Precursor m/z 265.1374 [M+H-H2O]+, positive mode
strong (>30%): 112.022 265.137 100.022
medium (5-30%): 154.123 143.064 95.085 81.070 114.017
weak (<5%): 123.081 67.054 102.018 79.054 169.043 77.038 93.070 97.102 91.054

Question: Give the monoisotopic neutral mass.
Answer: 282.1402
Question: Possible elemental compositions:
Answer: C14H22N2O2S (+1.7 ppm), C13H24ClFO3 (+3.1 ppm), C9H23ClN6S (+4.8 ppm); 21 CHNOPSFCl formulas within 10 ppm
Question: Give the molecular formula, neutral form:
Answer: C14H22N2O2S
Question: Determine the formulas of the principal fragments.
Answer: 154.123 C9H16NO+, 143.064 C6H11N2S+, 123.081 C8H11O+, 112.022 C5H6NS+, 100.022 C4H6NS+, 95.085 C7H11+, 81.070 C6H9+, 67.054 C5H7+
Question: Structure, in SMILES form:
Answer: CN(CCc1nccs1)C(=O)CC1CCCCC1O
Question: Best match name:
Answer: 2-[(1S,2R)-2-hydroxycyclohexyl]-N-methyl-N-[2-(1,3-thiazol-2-yl)ethyl]acetamide
Question: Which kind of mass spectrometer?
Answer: Bruker timsTOF Pro 2
Question: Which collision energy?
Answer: 20/40/60 eV combined
Question: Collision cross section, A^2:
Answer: 156.5
